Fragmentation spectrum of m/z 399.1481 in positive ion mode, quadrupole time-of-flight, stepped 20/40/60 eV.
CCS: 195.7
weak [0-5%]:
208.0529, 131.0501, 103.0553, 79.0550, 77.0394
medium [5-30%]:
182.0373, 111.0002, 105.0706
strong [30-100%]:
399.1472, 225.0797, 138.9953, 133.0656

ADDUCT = [M+H]+
FORMULA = C22H23ClN2O3
SMILES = O=C(CC1CCOc2ccccc21)N1CCN(C(=O)c2cccc(Cl)c2)CC1
NAME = 1-[4-(3-chlorobenzoyl)piperazin-1-yl]-2-(3,4-dihydro-2H-1-benzopyran-4-yl)ethan-1-one
